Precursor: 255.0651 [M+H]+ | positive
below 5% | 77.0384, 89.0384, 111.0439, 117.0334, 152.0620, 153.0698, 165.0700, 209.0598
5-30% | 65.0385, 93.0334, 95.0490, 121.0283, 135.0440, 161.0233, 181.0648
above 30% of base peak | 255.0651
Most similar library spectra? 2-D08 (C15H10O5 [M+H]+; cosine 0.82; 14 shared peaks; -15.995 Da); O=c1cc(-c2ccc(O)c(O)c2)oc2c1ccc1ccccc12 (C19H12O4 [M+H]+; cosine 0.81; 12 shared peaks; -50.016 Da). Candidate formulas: C7H11F5O4 (+0.3 ppm), C15H10O4 (-0.3 ppm), C7H14N2O6S (+2.2 ppm), C10H11ClN4O2 (+3.0 ppm), C12H11FO5 (-4.8 ppm); 16 CHNOPSFCl formulas within 5 ppm. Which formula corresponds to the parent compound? C15H10O4. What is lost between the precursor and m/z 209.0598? CH2O2. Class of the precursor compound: Flavonoids. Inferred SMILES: c1cccc2c(=O)cc(-c3ccc(O)c(O)c3)oc12. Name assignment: 3',4'-Dihydroxyflavone. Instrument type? Orbitrap ID-X. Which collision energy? merged NCE 20/60.
